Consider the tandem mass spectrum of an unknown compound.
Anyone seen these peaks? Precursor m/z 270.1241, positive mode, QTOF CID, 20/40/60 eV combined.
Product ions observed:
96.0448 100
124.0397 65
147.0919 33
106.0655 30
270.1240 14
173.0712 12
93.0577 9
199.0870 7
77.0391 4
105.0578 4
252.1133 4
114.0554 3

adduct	[M+H]+
formula	C15H15N3O2
smiles	Cc1cc(CC(=O)N(CCC#N)c2ccccc2)no1
